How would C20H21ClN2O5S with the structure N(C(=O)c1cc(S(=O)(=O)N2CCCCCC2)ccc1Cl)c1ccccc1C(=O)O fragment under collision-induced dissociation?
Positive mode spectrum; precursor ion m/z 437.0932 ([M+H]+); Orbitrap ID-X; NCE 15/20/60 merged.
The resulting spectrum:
{120.0439, 100} [C7H6NO+]
{300.0456, 56} [C13H15ClNO3S+]
{138.9945, 47} [C7H4ClO+]
{154.9894, 20}
{202.9568, 12} [C7H4ClO3S+]
{419.0830, 9} [C20H20ClN2O4S+]
{92.0492, 7} [C6H6N+]
{437.0893, 6}
{153.9815, 5}
{98.0962, 4} [C6H12N+]
{126.9943, 4}
{224.0842, 3}
{70.0648, 3} [C4H8N+]
{135.0437, 2}
{137.9869, 2} [C7H3ClO+]
